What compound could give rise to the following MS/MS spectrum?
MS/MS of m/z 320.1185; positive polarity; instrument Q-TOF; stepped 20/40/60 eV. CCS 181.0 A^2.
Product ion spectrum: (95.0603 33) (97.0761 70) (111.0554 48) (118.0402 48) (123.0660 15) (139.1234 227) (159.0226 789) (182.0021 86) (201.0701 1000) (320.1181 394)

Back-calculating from [M+H]+, 320.1185 - 1.0073 yields a neutral mass of 319.1112 Da.
Accurate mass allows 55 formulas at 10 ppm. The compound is C14H17N5O2S (+2.9 ppm, 9 rings plus double bonds).
What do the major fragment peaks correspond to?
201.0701 C8H13N2O2S+, loss of C6H5N3
182.0021 C6H4N3O2S+, loss of C8H14N2
139.1234 C8H15N2+, loss of C6H3N3O2S
118.0402 C6H4N3+, loss of C8H14N2O2S
97.0761 C5H9N2+, loss of C9H9N3O2S
95.0603 C5H7N2+, loss of C9H11N3O2S
Each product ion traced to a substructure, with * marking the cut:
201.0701 *S(=O)(=O)c1c(C)nn(C(C)C)c1C
182.0021 *S(=O)(=O)Nc1ccnc(C#N)c1
139.1234 *c1c(C)nn(C(C)C)c1C
118.0402 *Nc1ccnc(C#N)c1
What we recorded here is N-(2-cyanopyridin-4-yl)-3,5-dimethyl-1-(propan-2-yl)-1H-pyrazole-4-sulfonamide, with formula C14H17N5O2S and SMILES Cc1nn(C(C)C)c(C)c1S(=O)(=O)Nc1ccnc(C#N)c1.
